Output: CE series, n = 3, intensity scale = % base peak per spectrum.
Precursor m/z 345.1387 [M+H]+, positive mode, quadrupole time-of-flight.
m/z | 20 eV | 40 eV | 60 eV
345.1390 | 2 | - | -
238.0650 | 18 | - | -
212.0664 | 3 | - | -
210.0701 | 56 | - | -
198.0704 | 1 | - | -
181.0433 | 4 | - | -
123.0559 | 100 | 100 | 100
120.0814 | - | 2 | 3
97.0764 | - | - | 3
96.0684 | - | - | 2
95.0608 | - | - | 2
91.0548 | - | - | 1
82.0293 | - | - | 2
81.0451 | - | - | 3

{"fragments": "238.0650 C10H12N3O2S+; 210.0701 C9H12N3OS+; 123.0559 C6H7N2O+", "formula": "C17H20N4O2S", "smiles": "N1(C(=O)c2cc(C)nn2C)CSCC1C(=O)Nc1ccc(C)cc1"}
